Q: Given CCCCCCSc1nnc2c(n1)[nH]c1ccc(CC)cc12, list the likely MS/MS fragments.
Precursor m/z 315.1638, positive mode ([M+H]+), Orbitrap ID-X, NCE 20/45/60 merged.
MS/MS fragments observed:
strong (>30%): 315.164 [C17H23N4S+] 231.070 [C11H11N4S+] 173.095 158.071
medium (5-30%): 172.087
